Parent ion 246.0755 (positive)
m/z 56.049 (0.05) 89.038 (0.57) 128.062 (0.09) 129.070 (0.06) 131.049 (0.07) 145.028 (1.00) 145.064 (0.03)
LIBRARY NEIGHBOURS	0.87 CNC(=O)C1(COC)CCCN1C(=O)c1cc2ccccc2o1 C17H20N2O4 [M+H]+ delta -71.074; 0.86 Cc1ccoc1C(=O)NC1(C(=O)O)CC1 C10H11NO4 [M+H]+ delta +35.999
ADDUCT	[M+H]+
NEUTRAL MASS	245.0688
FORMULA	C13H11NO4
PRECURSOR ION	C13H12NO4+
FRAGMENTS	145.028 C9H5O2+, 89.038 C7H5+, 56.049 C3H6N+
SMILES	O=C(NC1(C(=O)O)CC1)c1cc2ccccc2o1
INSTRUMENT	Orbitrap ID-X
COLLISION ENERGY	NCE 60
